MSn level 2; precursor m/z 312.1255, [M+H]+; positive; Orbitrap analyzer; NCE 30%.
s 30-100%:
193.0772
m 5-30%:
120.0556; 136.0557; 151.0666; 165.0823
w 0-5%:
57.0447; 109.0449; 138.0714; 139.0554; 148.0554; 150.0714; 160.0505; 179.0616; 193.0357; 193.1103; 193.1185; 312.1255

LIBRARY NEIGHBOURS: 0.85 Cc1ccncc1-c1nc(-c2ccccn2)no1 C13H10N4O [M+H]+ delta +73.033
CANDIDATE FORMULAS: C16H14FN5O (0.0 ppm), C9H22N5O3PS (+0.4 ppm), C13H15F2N5O2 (-3.7 ppm), C11H14F5N5 (+4.1 ppm), C12H23Cl2N3O2 (+4.8 ppm); 17 CHNOPSFCl formulas within 5 ppm
FORMULA: C16H14FN5O
FRAGMENTS: 193.0772 C10H10FN2O+; 165.0823 C9H10FN2+; 151.0666 C8H8FN2+; 136.0557 C8H7FN+; 120.0556 C6H6N3+; 109.0449 C7H6F+
GROUPS: amide; benzene ring; aryl fluoride
SMILES: CC(=NNC(=O)Cn1nc2ccccc2n1)c1ccc(F)cc1
